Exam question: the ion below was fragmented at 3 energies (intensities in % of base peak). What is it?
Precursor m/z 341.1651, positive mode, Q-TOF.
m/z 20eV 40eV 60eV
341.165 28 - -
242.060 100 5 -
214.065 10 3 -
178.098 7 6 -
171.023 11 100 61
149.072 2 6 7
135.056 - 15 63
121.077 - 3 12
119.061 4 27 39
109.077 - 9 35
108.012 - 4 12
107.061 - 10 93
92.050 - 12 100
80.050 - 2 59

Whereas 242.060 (C9H12N3O3S+) is the most intense fragment under gentle conditions, 92.050 (C6H6N+) prevails under harsh ones.
{"adduct": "[M+H]+", "formula": "C15H24N4O3S", "smiles": "Cc1cccc(NC(=O)CN(C)S(=O)(=O)N2CCCC(C)C2)n1"}
